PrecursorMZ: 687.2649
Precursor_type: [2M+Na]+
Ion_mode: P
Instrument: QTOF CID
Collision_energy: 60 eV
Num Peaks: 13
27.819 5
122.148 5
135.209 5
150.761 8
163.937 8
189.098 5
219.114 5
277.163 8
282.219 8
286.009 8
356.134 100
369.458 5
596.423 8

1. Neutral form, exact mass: 332.1372
2. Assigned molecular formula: C17H20N2O5
3. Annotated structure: CC1Oc2c(cccc2C(=O)N2CC(C(=O)O)CCC2C)NC1=O
